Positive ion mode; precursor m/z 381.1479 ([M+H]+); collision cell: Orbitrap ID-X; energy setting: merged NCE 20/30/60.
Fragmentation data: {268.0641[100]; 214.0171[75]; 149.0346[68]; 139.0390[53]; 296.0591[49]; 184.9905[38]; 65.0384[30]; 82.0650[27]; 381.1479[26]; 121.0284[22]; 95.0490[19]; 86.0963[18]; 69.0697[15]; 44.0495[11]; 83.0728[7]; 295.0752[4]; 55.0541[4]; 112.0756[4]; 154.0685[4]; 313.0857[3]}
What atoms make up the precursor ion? C18H25N2O5S+. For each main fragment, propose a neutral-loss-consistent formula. 296.0591 C13H14NO5S+, 268.0641 C12H14NO4S+, 214.0171 C8H8NO4S+. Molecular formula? C18H24N2O5S. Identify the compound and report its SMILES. C=CCC(C)NC(=O)C1CCN(S(=O)(=O)c2ccc(C(=O)O)cc2)CC1.
